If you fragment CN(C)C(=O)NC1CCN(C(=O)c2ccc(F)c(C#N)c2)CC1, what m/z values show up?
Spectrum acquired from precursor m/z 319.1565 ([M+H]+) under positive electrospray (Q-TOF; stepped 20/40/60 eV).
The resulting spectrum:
72.044; 100 [C3H6NO+]
100.018; 12 [C7H2N+]
120.025; 26 [C7H3FN+]
136.043; 40 [C7H5FN2+]
148.020; 74 [C8H3FNO+]
148.032; 13
171.056; 32 [C10H7N2O+]
178.090; 19 [C10H11FN2+]
196.050; 14 [C11H6N3O+]
230.111; 16 [C13H13FN3+]
231.094; 18 [C13H12FN2O+]
274.100; 46 [C14H13FN3O2+]
